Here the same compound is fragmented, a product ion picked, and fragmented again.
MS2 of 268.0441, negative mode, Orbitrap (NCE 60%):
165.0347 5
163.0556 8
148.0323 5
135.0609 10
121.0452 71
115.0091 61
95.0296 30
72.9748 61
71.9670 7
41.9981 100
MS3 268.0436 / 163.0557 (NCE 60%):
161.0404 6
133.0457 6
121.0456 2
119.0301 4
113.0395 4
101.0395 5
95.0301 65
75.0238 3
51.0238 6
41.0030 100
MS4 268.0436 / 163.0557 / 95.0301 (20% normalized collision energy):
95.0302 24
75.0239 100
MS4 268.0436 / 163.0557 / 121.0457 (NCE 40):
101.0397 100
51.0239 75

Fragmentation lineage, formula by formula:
C12H11FNO3S-, minus C2H3NO2S gives C10H8FO-, minus C4H4O gives C6H4F-
C12H11FNO3S-, minus C2H3NO2S gives C10H8FO-, minus C2H2O gives C8H6F-
{"adduct": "[M-H]-", "formula": "C12H12FNO3S", "smiles": "O=C(O)C1CSC(Cc2ccc(F)cc2)C(=O)N1", "name": "6-(4-fluorobenzyl)-5-oxothiomorpholine-3-carboxylic acid"}
